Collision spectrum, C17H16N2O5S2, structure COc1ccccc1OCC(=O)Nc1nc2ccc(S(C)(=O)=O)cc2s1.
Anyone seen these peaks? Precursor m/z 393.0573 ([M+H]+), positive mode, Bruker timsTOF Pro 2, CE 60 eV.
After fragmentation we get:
```
77.040 / 10 (C6H5+)
79.055 / 2 (C6H7+)
108.004 / 3
109.066 / 4 (C7H9O+)
121.030 / 40 (C7H5O2+)
122.037 / 87 (C7H6O2+)
135.015 / 12 (C7H5NS+)
137.061 / 3 (C8H9O2+)
149.018 / 9 (C7H5N2S+)
150.026 / 25 (C7H6N2S+)
161.018 / 4 (C8H5N2S+)
162.026 / 100 (C8H6N2S+)
165.013 / 8
176.005 / 5
212.980 / 3 (C7H5N2O2S2+)
214.000 / 2 (C8H8NO2S2+)
229.011 / 7
241.011 / 15
254.990 / 2
```
CCS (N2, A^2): 192.7
